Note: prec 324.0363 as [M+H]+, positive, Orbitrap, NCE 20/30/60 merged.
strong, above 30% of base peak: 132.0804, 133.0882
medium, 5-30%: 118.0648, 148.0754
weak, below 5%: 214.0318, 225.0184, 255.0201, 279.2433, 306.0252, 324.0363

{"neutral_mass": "323.0286", "precursor_ion": "C14H14NO4S2+", "fragments": "133.0882 C9H11N+, 132.0804 C9H10N+, 118.0648 C8H8N+", "formula": "C14H13NO4S2", "rdbe": "9", "groups": "carboxylic acid; aniline nitrogen; sulfonamide; benzene ring; thiophene", "smiles": "O=C(O)c1sccc1S(=O)(=O)N1CCCc2ccccc21"}
